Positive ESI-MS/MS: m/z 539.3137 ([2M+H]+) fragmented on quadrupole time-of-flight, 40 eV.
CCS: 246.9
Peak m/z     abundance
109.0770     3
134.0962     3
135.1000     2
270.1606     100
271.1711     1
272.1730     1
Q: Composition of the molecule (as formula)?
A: C16H19N3O
Q: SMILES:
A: Cc1n[nH]c(C)c1CC(=O)N1Cc2ccccc2C1C
Q: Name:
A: 2-(3,5-dimethyl-1H-pyrazol-4-yl)-1-(1-methyl-2,3-dihydro-1H-isoindol-2-yl)ethan-1-one
